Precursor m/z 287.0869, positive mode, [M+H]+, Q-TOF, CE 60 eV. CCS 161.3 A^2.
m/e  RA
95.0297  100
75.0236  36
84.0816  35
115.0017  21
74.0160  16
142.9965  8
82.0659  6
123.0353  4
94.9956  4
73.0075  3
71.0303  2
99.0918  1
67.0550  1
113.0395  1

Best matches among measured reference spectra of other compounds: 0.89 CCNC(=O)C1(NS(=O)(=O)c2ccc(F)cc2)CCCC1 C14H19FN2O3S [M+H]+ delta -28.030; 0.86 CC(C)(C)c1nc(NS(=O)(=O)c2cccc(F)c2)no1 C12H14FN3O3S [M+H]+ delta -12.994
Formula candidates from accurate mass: C9H16F2N2O4S (-0.9 ppm), C12H15FN2O3S (+3.1 ppm), C8H14F3N4O2P (-3.6 ppm), C8H14N8S2 (+4.7 ppm), C13H8F2N6 (+6.2 ppm); 44 CHNOPSFCl formulas within 10 ppm
MolecularFormula: C12H15FN2O3S
Formula, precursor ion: C12H16FN2O3S+
Can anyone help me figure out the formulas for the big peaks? 142.9965 C6H4FOS+; 115.0017 C5H4FS+; 95.0297 C6H4F+; 84.0816 C5H10N+; 82.0659 C5H8N+
SMILES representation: O=C1NCCCCC1NS(=O)(=O)c1ccc(F)cc1
